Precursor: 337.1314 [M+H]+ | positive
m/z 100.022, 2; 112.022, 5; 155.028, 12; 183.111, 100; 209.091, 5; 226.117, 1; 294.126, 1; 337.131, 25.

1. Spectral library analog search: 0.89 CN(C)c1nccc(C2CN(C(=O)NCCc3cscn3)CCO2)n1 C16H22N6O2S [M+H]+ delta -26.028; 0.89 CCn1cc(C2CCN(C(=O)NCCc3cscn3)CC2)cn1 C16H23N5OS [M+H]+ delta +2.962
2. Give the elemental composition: C13H19F3N4OS
3. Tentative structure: C(=O)(NCc1cnc(C)s1)N1CCN(C(C)C(F)(F)F)CC1
4. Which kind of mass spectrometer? Bruker timsTOF Pro 2
5. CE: 20 eV
6. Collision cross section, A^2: 178.6
